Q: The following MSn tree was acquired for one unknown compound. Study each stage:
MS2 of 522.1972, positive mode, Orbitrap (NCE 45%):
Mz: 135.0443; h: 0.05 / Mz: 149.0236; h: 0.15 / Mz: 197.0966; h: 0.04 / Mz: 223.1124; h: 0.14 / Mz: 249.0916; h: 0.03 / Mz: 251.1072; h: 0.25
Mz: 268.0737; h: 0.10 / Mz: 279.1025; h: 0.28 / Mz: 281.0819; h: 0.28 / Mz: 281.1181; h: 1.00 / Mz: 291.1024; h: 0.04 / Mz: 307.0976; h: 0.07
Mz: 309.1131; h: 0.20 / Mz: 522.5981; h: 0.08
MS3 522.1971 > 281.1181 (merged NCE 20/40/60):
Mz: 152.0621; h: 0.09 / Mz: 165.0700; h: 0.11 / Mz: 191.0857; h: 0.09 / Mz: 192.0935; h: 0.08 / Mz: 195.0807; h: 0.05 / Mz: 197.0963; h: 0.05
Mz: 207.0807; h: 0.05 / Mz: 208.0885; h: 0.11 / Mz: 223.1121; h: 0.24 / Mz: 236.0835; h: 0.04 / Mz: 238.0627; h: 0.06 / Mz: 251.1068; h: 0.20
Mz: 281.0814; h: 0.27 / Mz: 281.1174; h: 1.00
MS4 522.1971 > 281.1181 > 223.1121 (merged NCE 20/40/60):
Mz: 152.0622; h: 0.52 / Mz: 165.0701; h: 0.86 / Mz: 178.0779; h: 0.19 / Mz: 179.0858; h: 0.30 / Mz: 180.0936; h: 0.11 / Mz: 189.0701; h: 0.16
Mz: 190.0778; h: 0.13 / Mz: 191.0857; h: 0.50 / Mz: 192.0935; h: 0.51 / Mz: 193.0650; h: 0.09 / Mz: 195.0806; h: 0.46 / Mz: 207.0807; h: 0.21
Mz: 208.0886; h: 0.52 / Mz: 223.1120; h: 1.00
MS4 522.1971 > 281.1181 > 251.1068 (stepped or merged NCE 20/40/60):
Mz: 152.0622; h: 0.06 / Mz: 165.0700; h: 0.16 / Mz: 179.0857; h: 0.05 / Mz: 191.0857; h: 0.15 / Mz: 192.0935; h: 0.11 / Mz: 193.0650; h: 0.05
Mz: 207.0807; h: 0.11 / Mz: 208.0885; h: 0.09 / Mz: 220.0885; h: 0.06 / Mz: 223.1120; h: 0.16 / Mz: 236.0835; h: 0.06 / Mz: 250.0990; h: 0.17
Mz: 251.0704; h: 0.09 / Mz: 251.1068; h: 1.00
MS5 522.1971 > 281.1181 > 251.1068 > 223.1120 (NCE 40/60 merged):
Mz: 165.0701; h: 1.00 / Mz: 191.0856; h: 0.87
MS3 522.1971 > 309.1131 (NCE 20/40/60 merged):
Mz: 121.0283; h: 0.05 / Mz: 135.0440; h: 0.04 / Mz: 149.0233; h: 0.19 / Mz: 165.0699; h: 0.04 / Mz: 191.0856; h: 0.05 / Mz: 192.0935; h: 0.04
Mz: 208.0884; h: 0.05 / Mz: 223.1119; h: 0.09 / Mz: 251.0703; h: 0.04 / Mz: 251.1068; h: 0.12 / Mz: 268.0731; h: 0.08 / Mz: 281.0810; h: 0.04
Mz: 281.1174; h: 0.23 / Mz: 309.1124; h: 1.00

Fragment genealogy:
C25H32NO11+ -(C7H15NO8)-> C18H17O3+ -(C2H2O2)-> C16H15O+
C25H32NO11+ -(C7H15NO8)-> C18H17O3+ -(CH2O)-> C17H15O2+ -(CO)-> C16H15O+
C25H32NO11+ -(C6H15NO7)-> C19H17O4+
Question: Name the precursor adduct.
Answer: [M+NH4]+
Question: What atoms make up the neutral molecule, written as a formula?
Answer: C25H28O11
Question: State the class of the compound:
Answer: Phenylpropanoids and polyketides / 2-arylbenzofuran flavonoids
Question: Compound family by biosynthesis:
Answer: Shikimates and Phenylpropanoids / Lignans / Neolignans
Question: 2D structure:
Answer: COc1cc(C(O)CCOC2OC(CO)C(O)C(O)C2O)cc2cc(-c3ccc4c(c3)OCO4)oc12
